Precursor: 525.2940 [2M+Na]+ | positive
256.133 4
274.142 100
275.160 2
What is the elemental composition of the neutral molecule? C14H21NO3
Parent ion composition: C28H42N2NaO6+
Anyone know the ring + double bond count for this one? 5
Instrument: Bruker timsTOF Pro 2
Which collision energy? 60 eV
Collision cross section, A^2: 236.4
